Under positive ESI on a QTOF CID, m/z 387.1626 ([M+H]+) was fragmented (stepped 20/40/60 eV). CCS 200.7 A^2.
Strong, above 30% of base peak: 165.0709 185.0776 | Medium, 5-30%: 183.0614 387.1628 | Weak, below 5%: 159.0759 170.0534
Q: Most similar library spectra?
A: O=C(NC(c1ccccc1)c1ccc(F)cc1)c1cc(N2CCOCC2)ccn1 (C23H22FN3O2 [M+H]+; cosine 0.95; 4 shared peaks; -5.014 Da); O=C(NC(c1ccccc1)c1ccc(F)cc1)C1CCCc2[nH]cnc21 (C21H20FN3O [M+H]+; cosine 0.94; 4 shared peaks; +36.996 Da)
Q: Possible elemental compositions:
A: C12H24F2N6O4S (+1.4 ppm), C17H29F3O2S2 (-2.0 ppm), C23H19FN4O (+2.7 ppm), C13H25F2N4O5P (+5.9 ppm); 108 CHNOPSFCl formulas within 10 ppm
Q: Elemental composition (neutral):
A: C23H19FN4O
Q: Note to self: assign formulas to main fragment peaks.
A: 185.0776 C13H10F+; 183.0614 C13H8F+
Q: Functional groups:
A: amide, benzene ring, aryl fluoride
Q: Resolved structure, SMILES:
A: Cn1cnc(-c2ccc(C(=O)NC(c3ccccc3)c3ccc(F)cc3)cc2)n1
